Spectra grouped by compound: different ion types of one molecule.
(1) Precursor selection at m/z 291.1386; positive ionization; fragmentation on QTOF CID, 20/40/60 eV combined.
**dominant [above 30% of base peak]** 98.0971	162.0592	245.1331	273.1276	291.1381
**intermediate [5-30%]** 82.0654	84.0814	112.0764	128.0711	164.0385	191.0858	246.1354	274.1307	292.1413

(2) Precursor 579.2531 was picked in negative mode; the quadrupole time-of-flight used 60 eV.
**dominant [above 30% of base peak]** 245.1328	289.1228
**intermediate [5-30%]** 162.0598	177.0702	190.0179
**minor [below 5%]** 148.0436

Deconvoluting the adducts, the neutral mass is 290.1313 from 291.1386 as [M+H]+, 290.1302 from 579.2531 as [2M-H]-.
What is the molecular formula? C12H22N2O4S. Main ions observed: from the [M+H]+ precursor, 273.1276 C12H21N2O3S+, 245.1331 C11H21N2O2S+, 162.0592 C6H12NO2S+, 112.0764 C6H10NO+, 98.0971 C6H12N+. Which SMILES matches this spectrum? OC(=O)C1CCN(S(=O)(=O)N2CCCCCC2)CC1. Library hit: 1-(azepane-1-sulfonyl)piperidine-4-carboxylic acid.
